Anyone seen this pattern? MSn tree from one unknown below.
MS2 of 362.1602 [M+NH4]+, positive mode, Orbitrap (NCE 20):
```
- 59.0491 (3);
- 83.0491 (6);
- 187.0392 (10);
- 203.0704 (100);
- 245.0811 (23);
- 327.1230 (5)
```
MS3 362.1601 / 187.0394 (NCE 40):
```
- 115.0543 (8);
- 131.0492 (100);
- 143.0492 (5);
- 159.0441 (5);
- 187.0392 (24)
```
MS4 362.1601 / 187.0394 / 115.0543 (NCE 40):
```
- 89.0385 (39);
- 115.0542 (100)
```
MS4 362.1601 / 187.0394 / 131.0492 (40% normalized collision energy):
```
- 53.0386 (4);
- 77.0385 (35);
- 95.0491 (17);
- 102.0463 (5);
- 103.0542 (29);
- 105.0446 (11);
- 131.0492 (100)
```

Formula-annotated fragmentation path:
C19H24NO6+, minus C8H17NO3 gives C11H7O3+, minus C2O3 gives C9H7+
C19H24NO6+, minus C8H17NO3 gives C11H7O3+, minus C2O2 gives C9H7O+
{"formula": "C19H20O6", "class": "Pyranocoumarins", "np_class": "Shikimates and Phenylpropanoids / Coumarins", "smiles": "CC=C(C)C(=O)OC1c2c(ccc3ccc(=O)oc23)OC(C)(C)C1O", "name": "Qianhucoumarin A"}
